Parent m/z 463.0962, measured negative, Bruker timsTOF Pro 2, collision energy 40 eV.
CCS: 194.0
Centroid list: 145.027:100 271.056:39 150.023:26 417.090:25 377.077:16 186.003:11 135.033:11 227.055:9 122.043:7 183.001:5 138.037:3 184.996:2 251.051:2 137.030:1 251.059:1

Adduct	[M+HCOO]-
Neutral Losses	CH2O2 (formic acid from the adduct) to 417.090
Formula	C18H18F4N2O3S
Smiles	O=S(=O)(c1cc(NCc2ccccc2C(F)(F)F)ccc1F)N1CCOCC1
